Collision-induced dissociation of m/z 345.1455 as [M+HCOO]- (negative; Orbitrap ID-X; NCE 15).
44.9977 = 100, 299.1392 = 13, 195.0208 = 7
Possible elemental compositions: C17H20N2O3 (-0.3 ppm), C8H22FN6O3P (-0.7 ppm), C14H24ClF3O (+1.7 ppm), C10H17FN8O2 (+4.8 ppm); 16 CHNOPSFCl formulas within 5 ppm
Which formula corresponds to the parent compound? C17H20N2O3
Unsaturation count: 9
Functional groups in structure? amide, benzene ring, pyridine
Which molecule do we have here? 4-(2-ethoxyethoxy)-N-(pyridin-3-ylmethyl)benzamide
Compound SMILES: CCOCCOc1ccc(C(=O)NCc2cccnc2)cc1
